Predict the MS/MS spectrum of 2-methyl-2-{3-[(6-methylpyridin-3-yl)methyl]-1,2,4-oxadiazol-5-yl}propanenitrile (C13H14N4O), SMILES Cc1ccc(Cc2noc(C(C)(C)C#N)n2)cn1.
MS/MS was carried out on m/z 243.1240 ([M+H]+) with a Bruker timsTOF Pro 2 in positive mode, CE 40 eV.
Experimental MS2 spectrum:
> 243.1232 [2] C13H15N4O+
> 228.0991 [7] C12H12N4O+
> 227.0932 [13] C12H11N4O+
> 149.0713 [11]
> 146.0717 [9] C8H8N3+
> 133.0765 [100]
> 132.0688 [3]
> 121.0758 [3]
> 107.0733 [76] C7H9N+
> 106.0655 [55] C7H8N+
> 93.0576 [11] C6H7N+
> 92.0498 [7] C6H6N+
> 79.0545 [9]
> 77.0389 [11] C6H5+
